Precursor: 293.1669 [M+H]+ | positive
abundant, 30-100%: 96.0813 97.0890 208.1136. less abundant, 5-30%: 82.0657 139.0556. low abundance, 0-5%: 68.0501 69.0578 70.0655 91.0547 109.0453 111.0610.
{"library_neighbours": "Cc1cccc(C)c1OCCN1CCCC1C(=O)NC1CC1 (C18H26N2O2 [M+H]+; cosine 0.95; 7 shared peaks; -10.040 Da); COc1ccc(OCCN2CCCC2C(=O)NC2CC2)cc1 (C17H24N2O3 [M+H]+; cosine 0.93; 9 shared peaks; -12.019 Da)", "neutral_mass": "292.1587", "formula": "C16H21FN2O2", "diagnostic_ions": "70.0655 = pyrrolinium (proline/pyrrolidine immonium)", "smiles": "O=C(NC1CC1)C1CCCN1CCOc1ccccc1F", "name": "N-cyclopropyl-1-[2-(2-fluorophenoxy)ethyl]pyrrolidine-2-carboxamide", "instrument": "Bruker timsTOF Pro 2", "collision_energy": "40 eV", "ccs": "167.3"}
